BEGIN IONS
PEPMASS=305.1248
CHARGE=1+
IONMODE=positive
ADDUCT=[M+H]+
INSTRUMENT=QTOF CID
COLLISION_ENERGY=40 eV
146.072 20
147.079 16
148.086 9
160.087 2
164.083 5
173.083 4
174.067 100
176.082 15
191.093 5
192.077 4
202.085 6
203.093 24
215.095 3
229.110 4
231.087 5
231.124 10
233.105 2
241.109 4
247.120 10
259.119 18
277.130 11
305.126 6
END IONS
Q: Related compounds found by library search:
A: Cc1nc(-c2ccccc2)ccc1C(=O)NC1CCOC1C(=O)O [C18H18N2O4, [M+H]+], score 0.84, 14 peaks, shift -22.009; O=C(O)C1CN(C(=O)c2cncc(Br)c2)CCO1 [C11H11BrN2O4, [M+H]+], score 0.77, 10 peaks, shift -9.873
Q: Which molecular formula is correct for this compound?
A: C14H16N4O4
Q: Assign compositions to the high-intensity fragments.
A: 203.093 C10H11N4O+; 174.067 C9H8N3O+; 146.072 C8H8N3+
Q: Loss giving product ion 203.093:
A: C4H6O3
Q: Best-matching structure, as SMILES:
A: Cc1nn(C)c2ncc(C(=O)NC3CCOC3C(=O)O)cc12
